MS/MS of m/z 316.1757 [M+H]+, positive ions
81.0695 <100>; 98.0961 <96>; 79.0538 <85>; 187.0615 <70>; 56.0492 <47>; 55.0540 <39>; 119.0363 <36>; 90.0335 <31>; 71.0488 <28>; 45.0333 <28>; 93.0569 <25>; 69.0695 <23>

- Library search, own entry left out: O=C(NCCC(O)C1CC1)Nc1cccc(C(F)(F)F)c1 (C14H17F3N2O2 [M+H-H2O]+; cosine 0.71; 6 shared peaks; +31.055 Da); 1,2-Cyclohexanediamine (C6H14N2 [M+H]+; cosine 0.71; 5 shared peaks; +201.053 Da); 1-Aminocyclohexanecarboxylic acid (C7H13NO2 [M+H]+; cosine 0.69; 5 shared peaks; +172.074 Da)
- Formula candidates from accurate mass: C11H21F4N5O (+0.6 ppm), C15H25NO6 (+0.7 ppm), C11H22ClN9 (-0.8 ppm), C12H26FNO7 (-2.9 ppm), C16H21N5O2 (-3.5 ppm); 13 CHNOPSFCl formulas within 5 ppm
- Based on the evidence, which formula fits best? C16H21N5O2
- Label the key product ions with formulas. 98.0961 C6H12N+, 81.0695 C6H9+, 79.0538 C6H7+
- Functional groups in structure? methoxy, urea, benzene ring
- Connectivity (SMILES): COCCC1(CNC(=O)Nc2cccc(-n3ccnn3)c2)CC1
- Instrument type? Orbitrap ID-X
- CE: NCE 60%
